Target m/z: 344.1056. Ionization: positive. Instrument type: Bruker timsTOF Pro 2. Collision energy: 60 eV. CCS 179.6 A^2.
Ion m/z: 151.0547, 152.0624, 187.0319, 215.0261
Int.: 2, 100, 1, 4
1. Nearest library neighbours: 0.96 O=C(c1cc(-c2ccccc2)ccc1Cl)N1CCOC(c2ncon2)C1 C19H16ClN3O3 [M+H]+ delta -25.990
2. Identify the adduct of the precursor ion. [M+H]+
3. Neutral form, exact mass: 343.0975
4. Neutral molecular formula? C19H18ClNO3
5. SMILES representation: O=C(NC(CC1CC1)C(=O)O)c1cc(-c2ccccc2)ccc1Cl
